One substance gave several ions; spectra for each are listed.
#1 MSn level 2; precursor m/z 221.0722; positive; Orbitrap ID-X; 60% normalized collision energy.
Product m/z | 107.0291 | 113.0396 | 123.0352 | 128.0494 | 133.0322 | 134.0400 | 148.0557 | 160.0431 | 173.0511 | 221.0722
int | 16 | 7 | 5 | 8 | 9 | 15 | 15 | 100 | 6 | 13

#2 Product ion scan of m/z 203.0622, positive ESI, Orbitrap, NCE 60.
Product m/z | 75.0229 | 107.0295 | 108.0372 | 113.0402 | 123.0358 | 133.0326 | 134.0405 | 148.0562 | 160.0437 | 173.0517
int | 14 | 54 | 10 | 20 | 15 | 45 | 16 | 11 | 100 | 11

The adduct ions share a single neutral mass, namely 220.0649 from 221.0722 as [M+H]+; 220.0655 from 203.0622 as [M+H-H2O]+.
{"formula": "C11H9FN2O2", "fragments": "from the [M+H]+ precursor, 173.0511 C10H6FN2+; 160.0431 C9H5FN2+", "name": "1-(3-fluorophenyl)-5-methyl-1H-pyrazole-3-carboxylic acid", "smiles": "Cc1cc(C(=O)O)nn1-c1cccc(F)c1"}
